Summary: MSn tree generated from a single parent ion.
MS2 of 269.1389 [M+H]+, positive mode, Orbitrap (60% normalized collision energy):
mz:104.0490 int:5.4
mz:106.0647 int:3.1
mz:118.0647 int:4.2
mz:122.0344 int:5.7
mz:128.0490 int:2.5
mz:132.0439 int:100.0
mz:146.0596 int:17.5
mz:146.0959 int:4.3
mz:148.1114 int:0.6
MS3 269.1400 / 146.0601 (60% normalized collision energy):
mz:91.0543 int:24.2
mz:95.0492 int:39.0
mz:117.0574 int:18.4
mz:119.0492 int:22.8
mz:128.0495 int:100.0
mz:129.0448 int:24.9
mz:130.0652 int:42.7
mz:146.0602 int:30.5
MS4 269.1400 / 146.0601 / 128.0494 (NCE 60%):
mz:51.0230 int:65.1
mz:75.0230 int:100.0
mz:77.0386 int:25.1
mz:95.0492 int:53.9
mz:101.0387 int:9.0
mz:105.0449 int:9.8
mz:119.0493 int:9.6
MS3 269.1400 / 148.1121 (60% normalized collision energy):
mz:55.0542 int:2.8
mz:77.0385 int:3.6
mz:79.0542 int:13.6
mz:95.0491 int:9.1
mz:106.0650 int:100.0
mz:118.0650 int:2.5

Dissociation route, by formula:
C15H17N4O+, minus C6H9N3 gives C9H8NO+, minus H2O gives C9H6N+
C15H17N4O+, minus C5H3N3O gives C10H14N+
Formula: C15H16N4O
Give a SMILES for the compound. O=C(Nc1cccnn1)N1CCCCc2ccccc21
